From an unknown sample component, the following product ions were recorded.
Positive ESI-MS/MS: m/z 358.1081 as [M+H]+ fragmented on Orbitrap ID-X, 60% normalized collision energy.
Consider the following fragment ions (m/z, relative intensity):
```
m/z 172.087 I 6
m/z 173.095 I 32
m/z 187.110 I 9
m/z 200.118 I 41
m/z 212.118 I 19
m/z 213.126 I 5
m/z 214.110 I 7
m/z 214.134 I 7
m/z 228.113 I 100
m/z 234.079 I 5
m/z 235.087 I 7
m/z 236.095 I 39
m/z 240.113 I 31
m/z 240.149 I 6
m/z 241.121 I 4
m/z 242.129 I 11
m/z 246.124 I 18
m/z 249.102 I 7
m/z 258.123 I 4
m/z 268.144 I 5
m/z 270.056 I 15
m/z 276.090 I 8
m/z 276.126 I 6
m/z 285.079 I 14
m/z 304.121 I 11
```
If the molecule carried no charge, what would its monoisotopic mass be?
357.1011
Main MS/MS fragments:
240.113 C14H14N3O+, 236.095 C12H15ClN3+, 228.113 C13H14N3O+, 200.118 C12H14N3+, 173.095 C10H11N3+
Assign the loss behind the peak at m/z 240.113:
C2H8Cl2O
What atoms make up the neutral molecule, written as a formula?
C16H21Cl2N3O2
Index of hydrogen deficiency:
7
Any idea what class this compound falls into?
Organoheterocyclic compounds > Benzimidazoles
Detected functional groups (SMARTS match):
carboxylic acid; aniline nitrogen; benzene ring; imidazole
Molecular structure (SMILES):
Cn1c(CCCC(=O)O)nc2cc(N(CCCl)CCCl)ccc21
Annotated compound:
Bendamustine
